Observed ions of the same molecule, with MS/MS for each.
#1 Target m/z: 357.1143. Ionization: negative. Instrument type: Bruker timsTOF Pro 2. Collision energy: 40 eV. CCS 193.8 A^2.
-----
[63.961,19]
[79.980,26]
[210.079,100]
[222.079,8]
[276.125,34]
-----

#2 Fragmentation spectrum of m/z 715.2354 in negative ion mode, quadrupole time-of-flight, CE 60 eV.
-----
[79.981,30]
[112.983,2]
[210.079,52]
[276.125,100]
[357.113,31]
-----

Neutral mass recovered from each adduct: 358.1216 from 357.1143 as [M-H]-; 358.1213 from 715.2354 as [2M-H]-.
1. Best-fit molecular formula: C16H18N6O2S
2. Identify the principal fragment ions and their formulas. from the [2M-H]- precursor, 276.125 C16H14N5-, 210.079 C11H8N5-, 79.981 H2NO2S-
3. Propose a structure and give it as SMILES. c1(N2CCC(S(N)(=O)=O)CC2)cc(-c2ccccc2)nc2ncnn12
